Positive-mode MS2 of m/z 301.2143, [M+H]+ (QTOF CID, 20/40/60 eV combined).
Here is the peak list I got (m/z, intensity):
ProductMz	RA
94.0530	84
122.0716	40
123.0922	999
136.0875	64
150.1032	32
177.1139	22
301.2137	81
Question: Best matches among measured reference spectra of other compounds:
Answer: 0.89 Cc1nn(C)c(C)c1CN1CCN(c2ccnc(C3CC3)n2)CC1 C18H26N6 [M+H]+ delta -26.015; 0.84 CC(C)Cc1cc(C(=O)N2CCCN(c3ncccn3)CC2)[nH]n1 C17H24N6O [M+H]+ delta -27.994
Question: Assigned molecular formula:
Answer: C16H24N6
Question: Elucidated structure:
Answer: Cc1nccc(N2CCN(Cc3c(C)nn(C)c3C)CC2)n1
